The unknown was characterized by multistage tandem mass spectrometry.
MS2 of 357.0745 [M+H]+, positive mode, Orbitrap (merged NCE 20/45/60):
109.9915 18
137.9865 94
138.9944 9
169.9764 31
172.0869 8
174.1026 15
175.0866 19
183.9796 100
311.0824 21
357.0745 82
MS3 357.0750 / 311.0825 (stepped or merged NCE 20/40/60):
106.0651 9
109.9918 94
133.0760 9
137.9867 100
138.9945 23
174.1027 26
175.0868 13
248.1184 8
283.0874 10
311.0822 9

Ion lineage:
C17H14ClN4O3+, minus NO2 gives C17H14ClN3O+
Which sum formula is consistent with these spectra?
C17H13ClN4O3
Elucidated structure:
Cc1cc(NC(=O)c2cc([N+](=O)[O-])ccc2Cl)n(-c2ccccc2)n1
